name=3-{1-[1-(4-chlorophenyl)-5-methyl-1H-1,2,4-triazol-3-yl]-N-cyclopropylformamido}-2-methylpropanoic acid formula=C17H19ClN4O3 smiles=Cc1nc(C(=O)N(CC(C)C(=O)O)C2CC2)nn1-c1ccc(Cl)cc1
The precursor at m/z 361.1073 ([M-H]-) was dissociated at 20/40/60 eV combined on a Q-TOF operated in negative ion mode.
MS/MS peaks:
<pre>
- 126.0122, int 4
- 150.0109, int 22
- 151.0052, int 10
- 192.0319, int 100 = C9H7ClN3-
- 275.0672, int 58
- 361.1065, int 15 = C17H18ClN4O3-
</pre>
